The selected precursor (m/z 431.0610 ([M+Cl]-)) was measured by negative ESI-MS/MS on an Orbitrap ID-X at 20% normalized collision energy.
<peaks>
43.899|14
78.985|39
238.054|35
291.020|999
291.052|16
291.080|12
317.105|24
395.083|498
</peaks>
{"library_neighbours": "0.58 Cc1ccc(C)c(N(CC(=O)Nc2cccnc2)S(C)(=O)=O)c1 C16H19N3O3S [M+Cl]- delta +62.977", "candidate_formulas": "C12H24F3N2O3PS2 (-0.5 ppm), C12H20ClF3N2O7 (+1.2 ppm), C18H21ClN2O4S (+1.4 ppm), C16H17FN4O5S (+3.1 ppm); 106 CHNOPSFCl formulas within 5 ppm", "formula": "C18H21ClN2O4S", "smiles": "COc1ccc(NC(=O)CN(CCc2ccccc2)S(C)(=O)=O)cc1Cl", "name": "N-(3-chloro-4-methoxyphenyl)-2-[(methylsulfonyl)(2-phenylethyl)amino]acetamide"}
